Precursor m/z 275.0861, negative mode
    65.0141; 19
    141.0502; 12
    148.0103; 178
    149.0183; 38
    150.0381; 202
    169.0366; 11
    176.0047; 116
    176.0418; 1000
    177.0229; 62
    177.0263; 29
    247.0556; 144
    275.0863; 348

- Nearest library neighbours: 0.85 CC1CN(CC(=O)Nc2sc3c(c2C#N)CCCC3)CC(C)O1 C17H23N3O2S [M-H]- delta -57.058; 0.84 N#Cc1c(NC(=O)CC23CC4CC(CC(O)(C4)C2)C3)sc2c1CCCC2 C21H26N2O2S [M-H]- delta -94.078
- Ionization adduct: [M-H]-
- Formula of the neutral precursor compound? C14H16N2O2S
- Fragment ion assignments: 247.0556 C12H11N2O2S-, 176.0418 C9H8N2S-, 176.0047 C8H4N2OS-, 150.0381 C8H8NS-, 148.0103 C7H4N2S-
- Loss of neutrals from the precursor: C2H4 (ethylene) to 247.0556
- Propose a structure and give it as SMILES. N#Cc1c(NC(=O)C2CCCO2)sc2c1CCCC2
- Library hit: N-(3-cyano-4,5,6,7-tetrahydro-1-benzothiophen-2-yl)oxolane-2-carboxamide
- Which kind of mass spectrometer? Bruker timsTOF Pro 2
- Which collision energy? 40 eV
- Collision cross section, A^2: 167.5
